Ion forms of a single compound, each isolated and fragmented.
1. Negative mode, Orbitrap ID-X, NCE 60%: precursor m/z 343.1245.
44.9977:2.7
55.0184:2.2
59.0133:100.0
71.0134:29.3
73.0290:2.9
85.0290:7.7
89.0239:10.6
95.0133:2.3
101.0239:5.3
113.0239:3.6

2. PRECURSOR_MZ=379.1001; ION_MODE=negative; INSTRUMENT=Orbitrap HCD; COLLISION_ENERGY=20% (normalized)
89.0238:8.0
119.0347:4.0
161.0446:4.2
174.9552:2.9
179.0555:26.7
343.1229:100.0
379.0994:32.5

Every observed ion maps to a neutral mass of 344.1318 from 343.1245 as [M-H]-; 344.1307 from 379.1001 as [M+Cl]-.
Chemical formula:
C12H24O11
Can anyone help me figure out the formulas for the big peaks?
from the [M+Cl]- precursor, 343.1229 C12H23O11-, 179.0555 C6H11O6-, 161.0446 C6H9O5-, 119.0347 C4H7O4-, 89.0238 C3H5O3-
Can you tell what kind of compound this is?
Lipids and lipid-like molecules > Fatty Acyls > Fatty acyl glycosides
Pathway/superclass/class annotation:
Carbohydrates; Saccharides
Structure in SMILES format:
OCC(O)C(O)C(OC1OC(CO)C(O)C(O)C1O)C(O)CO
Natural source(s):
Helianthus annuus
